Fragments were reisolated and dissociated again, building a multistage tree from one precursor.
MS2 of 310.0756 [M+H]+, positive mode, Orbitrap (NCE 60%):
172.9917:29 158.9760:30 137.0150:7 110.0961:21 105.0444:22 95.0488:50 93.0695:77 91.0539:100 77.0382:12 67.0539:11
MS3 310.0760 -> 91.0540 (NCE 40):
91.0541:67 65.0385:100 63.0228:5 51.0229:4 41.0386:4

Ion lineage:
C16H18Cl2NO+ -(C9H11Cl2NO)-> C7H7+
1. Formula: C16H17Cl2NO
2. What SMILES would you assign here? Clc1ccc(CCC(=O)N2C3C=CCC2CC3)c(Cl)c1
